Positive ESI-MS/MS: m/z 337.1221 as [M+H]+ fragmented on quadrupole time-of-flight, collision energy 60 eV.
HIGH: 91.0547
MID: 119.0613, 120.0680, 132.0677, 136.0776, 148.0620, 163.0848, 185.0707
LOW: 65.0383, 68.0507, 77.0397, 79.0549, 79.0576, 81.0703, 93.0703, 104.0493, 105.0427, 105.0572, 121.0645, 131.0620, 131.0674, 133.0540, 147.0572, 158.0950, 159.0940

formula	C16H20N2O4S
rdbe	8
smiles	COc1ccccc1Cc1noc(CC2CCCS(=O)(=O)C2)n1
